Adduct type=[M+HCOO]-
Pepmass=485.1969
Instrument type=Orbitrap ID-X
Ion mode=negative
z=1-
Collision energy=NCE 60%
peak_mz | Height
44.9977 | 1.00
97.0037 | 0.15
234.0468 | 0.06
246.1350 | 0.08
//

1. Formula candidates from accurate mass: C22H28N6O2S (-1.7 ppm), C22H25F5N4 (-2.8 ppm), C15H33N6O5PS (+3.7 ppm); 82 CHNOPSFCl formulas within 5 ppm
2. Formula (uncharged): C22H28N6O2S
3. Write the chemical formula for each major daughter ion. 246.1350 C12H16N5O-
4. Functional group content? amide; thioether; benzene ring; piperidine
5. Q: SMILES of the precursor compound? N(Cc1ccc(SC)cc1)C(=O)Cn1nc2c(N3CC(C)CC(C)C3)nccn2c1=O
